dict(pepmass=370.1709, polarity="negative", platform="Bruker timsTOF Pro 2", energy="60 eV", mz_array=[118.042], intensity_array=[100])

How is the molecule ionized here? [M-H]-. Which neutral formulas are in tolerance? C19H25N5OS (+0.5 ppm), C15H30FNO6S (+1.0 ppm), C11H29N7O3S2 (+2.3 ppm); 55 CHNOPSFCl formulas within 10 ppm. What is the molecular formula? C19H25N5OS. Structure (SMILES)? C(C1CCC1)N1CCCN(C(=O)c2csc(Nc3ccccn3)n2)CC1.
